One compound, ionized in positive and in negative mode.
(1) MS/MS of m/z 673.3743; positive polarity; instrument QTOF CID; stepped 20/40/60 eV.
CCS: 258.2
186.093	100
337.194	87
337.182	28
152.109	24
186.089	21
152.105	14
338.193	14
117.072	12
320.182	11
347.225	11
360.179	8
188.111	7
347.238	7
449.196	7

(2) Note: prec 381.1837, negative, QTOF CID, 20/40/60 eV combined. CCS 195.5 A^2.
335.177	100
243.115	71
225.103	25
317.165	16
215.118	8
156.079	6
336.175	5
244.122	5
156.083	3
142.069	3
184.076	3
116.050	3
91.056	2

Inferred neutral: 336.1835 from 673.3743 as [2M+H]+, 336.1855 from 381.1837 as [M+HCOO]-
Question: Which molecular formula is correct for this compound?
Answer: C21H24N2O2
Question: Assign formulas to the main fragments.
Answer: from the [2M+H]+ precursor, 186.093 C12H12NO+; 152.109 C9H14NO+; 117.072 C9H9+
Question: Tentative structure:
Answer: c1(CC(O)CNC(=O)CCCc2c[nH]c3ccccc23)ccccc1
